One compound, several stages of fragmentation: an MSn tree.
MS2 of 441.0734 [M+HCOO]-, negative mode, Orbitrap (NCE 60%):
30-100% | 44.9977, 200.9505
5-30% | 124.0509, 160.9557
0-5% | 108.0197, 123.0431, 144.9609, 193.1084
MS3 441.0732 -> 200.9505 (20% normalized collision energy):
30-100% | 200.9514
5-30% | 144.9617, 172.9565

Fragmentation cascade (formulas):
C18H19Cl2N4O5- -(C10H16N4O3)-> C8H3Cl2O2-
What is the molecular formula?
C17H18Cl2N4O3
Structure, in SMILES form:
CC(=O)Nc1cnn(C2CCN(C(=O)COc3ccc(Cl)cc3Cl)C2)c1
